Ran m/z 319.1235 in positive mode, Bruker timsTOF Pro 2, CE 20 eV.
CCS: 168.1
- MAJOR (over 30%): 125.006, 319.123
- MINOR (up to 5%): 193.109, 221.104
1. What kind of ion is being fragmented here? [M+H]+
2. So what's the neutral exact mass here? 318.1150
3. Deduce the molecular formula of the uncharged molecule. C15H18N4O2S
4. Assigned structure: COc1ccnc(N2CCN(C(=O)c3sccc3C)CC2)n1
